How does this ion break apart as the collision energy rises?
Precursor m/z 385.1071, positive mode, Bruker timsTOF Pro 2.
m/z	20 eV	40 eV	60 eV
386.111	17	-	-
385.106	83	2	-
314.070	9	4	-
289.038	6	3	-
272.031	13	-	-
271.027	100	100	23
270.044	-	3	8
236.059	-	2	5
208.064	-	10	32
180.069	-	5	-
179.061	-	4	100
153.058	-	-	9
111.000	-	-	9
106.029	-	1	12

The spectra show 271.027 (C14H8ClN2O2+) as the strongest signal at low energy, with 179.061 (C12H7N2+) taking its place at high energy.
ADDUCT	[M+H]+
FRAGMENTS	271.027 C14H8ClN2O2+, 179.061 C12H7N2+
FORMULA	C19H17ClN4O3
SMILES	CN1CCN(C(=O)c2cc(-c3ccco3)n(-c3cccc(Cl)c3)n2)CC1=O
